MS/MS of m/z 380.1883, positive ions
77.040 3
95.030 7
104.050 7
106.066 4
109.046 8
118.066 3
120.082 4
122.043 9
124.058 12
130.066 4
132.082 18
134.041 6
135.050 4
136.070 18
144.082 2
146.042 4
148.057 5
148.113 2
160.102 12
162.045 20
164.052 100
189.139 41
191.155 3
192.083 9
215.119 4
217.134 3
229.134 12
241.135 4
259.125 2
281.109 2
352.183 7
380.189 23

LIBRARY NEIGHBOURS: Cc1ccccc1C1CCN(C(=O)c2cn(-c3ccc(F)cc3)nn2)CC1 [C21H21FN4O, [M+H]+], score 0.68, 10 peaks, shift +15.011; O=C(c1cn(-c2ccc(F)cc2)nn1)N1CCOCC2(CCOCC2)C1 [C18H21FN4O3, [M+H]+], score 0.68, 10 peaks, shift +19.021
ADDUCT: [M+H]+
FORMULA: C21H22FN5O
FRAGMENTS: 215.119 C13H15N2O+, 109.046 C7H6F+, 95.030 C6H4F+
GROUPS: amide; aniline nitrogen; benzene ring; piperazine; aryl fluoride
SMILES: CCC1CN(c2ccccc2)CCN1C(=O)c1cn(-c2ccc(F)cc2)nn1
INSTRUMENT: Bruker timsTOF Pro 2
COLLISION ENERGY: stepped 20/40/60 eV
CCS: 199.2
